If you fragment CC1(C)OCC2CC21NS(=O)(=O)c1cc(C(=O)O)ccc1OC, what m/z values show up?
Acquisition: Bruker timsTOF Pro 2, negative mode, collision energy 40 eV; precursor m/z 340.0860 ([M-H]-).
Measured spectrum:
strong (>30%): 190.0547 [C7H12NO3S-] 126.0923 [C7H12NO-]
medium (5-30%): 308.0574 [C14H14NO5S-] 121.0287 [C7H5O2-]
weak (<5%): 149.0248 [C8H5O3-] 105.0350 [C7H5O-]
CCS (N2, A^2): 183.4
